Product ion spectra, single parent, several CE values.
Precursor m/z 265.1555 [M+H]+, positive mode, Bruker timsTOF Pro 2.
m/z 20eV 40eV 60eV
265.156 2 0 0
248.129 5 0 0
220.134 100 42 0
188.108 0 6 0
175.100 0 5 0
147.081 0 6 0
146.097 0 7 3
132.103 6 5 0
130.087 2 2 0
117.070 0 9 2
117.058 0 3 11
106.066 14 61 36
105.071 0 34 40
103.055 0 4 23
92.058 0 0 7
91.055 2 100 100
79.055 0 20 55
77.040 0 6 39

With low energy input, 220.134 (C13H18NO2+) is the prominent product ion; with high energy input, 91.055 (C7H7+) is.
Q: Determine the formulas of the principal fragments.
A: 220.134 C13H18NO2+, 117.058 C8H7N+, 106.066 C7H8N+, 103.055 C8H7+, 91.055 C7H7+, 79.055 C6H7+, 77.040 C6H5+
Q: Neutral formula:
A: C14H20N2O3
Q: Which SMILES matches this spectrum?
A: COCC1CN(C(=O)C(N)c2ccccc2)CCO1
